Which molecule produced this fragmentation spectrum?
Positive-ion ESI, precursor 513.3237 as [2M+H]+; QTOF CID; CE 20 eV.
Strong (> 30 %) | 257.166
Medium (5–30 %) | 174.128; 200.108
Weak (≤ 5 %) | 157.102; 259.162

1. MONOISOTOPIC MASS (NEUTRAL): 256.1576
2. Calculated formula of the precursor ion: C32H41N4O2+
3. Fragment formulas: 257.166 C16H21N2O+; 200.108 C13H14NO+; 174.128 C12H16N+
4. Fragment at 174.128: C12H16N+
5. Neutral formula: C16H20N2O
6. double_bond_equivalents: 8
7. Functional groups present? urea, benzene ring
8. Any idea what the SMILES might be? O=C(NCC1CC12CCc1ccccc12)NC1CC1
